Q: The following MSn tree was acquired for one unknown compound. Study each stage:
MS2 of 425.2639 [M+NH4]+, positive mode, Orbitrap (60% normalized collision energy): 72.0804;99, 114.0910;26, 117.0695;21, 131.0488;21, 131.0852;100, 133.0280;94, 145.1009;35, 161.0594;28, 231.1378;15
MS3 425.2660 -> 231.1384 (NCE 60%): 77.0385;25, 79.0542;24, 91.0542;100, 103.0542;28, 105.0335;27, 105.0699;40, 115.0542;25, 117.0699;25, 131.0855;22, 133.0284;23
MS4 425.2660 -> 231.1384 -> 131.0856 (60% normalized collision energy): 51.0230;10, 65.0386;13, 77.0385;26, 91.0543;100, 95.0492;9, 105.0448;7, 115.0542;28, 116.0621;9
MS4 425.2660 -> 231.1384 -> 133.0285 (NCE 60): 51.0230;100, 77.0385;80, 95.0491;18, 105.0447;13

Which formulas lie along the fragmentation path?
C22H37N2O6+ -(C7H18N2O4)-> C15H19O2+ -(C5H8O2)-> C10H11+
C22H37N2O6+ -(C7H18N2O4)-> C15H19O2+ -(C7H14)-> C8H5O2+
Q: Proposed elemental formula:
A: C22H33NO6
Q: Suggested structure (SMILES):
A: CC(=O)NC(C(=O)OC1CCC(C)(C)C2CC=C3C(=O)OCC3(O)C12C)C(C)C
Q: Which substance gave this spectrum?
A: Berkedrimane B
